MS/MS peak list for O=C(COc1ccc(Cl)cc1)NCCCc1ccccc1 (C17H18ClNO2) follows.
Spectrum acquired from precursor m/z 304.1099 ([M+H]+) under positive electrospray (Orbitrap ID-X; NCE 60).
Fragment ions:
MEDIUM [5-30%]: [44.049]
TALL [>30%]: [73.052; 91.054; 105.069; 113.015; 117.069; 139.005; 141.010]
